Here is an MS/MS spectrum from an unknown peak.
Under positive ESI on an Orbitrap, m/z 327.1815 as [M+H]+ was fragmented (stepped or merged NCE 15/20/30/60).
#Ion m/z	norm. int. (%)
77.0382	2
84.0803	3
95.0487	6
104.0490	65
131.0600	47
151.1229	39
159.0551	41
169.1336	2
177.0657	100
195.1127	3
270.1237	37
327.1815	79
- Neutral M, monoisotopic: 326.1743
- Formula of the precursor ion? C18H23N4O2+
- Which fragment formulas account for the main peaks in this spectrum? 270.1237 C15H16N3O2+, 195.1127 C10H15N2O2+, 159.0551 C9H7N2O+, 151.1229 C9H15N2+, 131.0600 C8H7N2+, 104.0490 C7H6N+, 95.0487 C6H7O+, 84.0803 C5H10N+
- Which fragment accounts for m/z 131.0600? C8H7N2+
- Determine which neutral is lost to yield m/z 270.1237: C3H7N
- Peaks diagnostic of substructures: 84.0803 = tetrahydropyridinium (piperidine type), 77.0382 = phenyl
- What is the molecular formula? C18H22N4O2
- Total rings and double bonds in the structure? 10
- Notes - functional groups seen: amide, benzene ring, piperidine, pyrazole
- Predicted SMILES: Cc1cc(C(=O)N2CCCC(C(=O)NC3CC3)C2)c2[nH]ncc2c1
